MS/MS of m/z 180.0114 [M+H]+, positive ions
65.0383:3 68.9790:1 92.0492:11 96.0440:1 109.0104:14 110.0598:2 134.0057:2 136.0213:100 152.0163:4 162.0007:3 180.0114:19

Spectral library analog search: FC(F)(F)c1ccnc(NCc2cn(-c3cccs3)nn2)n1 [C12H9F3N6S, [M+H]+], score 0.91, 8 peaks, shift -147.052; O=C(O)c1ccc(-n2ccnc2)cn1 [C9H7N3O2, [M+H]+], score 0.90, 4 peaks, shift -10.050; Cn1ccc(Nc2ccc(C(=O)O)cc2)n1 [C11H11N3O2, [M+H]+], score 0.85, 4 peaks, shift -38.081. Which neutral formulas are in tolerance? C8H5NO2S (+0.1 ppm). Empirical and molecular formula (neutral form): C8H5NO2S. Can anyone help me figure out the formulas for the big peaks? 152.0163 C7H6NOS+, 136.0213 C7H6NS+. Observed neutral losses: CO (carbon monoxide) to 152.0163, CO2 (carbon dioxide) to 136.0213. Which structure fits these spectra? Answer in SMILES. O=C(O)c1cc2cccnc2s1. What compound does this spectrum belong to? thieno[2,3-b]pyridine-2-carboxylic acid. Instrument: Orbitrap ID-X. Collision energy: NCE 45%.
